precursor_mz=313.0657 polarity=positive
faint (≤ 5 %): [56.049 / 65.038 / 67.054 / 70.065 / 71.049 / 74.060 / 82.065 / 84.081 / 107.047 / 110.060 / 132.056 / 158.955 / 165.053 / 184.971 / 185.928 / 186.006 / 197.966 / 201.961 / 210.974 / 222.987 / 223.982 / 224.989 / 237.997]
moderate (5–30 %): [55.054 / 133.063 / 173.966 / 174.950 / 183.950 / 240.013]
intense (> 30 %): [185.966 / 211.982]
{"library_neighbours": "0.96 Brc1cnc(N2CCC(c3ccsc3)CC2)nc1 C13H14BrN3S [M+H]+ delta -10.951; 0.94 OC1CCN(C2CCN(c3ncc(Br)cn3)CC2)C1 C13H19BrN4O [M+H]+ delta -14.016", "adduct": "[M+H]+", "formula": "C12H17BrN4O", "rdbe": "6", "groups": "amide; piperidine; pyrimidine; aryl bromide", "smiles": "C1CN(c2ncc(Br)cn2)CCC1N(C)C(C)=O", "instrument": "Orbitrap ID-X", "collision_energy": "NCE 60"}
